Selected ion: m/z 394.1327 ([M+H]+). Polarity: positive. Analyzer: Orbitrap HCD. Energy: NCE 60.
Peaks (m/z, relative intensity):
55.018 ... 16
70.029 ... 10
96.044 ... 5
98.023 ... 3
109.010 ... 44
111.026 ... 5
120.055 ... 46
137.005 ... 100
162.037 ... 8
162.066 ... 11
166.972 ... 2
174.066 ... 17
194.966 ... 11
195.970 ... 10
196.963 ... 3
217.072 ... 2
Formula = C20H19N5O2S
Groups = amide; pyridine; thiophene
Smiles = O=C(CC(c1ccsc1)n1cccc1)NCCc1nc(-c2ccccn2)no1
